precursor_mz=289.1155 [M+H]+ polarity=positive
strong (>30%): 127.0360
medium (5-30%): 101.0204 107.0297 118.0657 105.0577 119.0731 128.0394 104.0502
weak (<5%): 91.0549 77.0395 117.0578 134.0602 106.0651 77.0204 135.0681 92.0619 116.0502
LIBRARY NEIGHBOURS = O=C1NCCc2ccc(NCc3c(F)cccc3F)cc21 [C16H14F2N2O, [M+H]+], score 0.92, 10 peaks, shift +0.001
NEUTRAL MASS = 288.1074
CANDIDATE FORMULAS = C11H20N4OS2 (+1.3 ppm), C16H14F2N2O (+2.8 ppm), C10H16F4N2O3 (-5.1 ppm), C12H20ClF3O2 (-7.5 ppm); 35 CHNOPSFCl formulas within 10 ppm
FORMULA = C16H14F2N2O
FRAGMENTS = 127.0360 C7H5F2+, 119.0731 C8H9N+, 118.0657 C8H8N+, 107.0297 C7H4F+, 105.0577 C7H7N+
RDBE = 10
SMILES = O=C1NCCc2ccc(NCc3cc(F)cc(F)c3)cc21
INSTRUMENT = Bruker timsTOF Pro 2
COLLISION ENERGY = 60 eV
CCS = 166.9
